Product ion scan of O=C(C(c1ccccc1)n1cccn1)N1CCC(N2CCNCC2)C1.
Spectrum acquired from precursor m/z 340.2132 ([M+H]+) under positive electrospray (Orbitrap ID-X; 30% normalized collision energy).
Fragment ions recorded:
strong (>30%): 84.068 85.076 87.092 125.107 154.134 158.096 272.176
medium (5-30%): 244.181
